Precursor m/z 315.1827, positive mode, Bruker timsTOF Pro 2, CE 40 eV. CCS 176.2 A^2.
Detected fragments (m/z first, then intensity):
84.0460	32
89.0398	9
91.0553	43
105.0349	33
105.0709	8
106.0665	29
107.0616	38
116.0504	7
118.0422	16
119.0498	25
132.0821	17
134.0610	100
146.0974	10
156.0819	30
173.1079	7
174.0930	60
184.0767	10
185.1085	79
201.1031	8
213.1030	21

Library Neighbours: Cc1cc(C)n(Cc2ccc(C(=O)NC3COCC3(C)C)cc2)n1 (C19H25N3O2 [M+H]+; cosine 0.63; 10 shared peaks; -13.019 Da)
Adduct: [M+H]+
Neutral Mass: 314.1743
Candidate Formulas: C12H25F3N4S (+0.7 ppm), C17H22N4O2 (+3.7 ppm), C9H27ClN8S (-4.4 ppm); 26 CHNOPSFCl formulas within 10 ppm
Formula: C17H22N4O2
Precursor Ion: C17H23N4O2+
Fragments: 185.1085 C12H13N2+, 174.0930 C11H12NO+, 156.0819 C11H10N+, 134.0610 C8H8NO+, 107.0616 C6H7N2+, 105.0349 C7H5O+, 91.0553 C7H7+, 84.0460 C4H6NO+
Groups: amide, benzene ring, pyrazole
Smiles: Cc1cc(C)n(Cc2ccc(C(=O)NCCCC(N)=O)cc2)n1
Name: 4-({4-[(3,5-dimethyl-1H-pyrazol-1-yl)methyl]phenyl}formamido)butanamide
